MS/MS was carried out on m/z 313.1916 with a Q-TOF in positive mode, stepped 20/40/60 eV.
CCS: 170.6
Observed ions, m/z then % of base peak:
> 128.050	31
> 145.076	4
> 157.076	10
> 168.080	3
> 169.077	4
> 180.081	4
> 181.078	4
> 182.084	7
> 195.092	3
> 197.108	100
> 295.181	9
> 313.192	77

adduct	[M+H]+
formula	C19H24N2O2
smiles	c1(N2CCCC2C2COCCC2(C)O)ccc2ccccc2n1
name	4-methyl-3-[1-(quinolin-2-yl)pyrrolidin-2-yl]oxan-4-ol
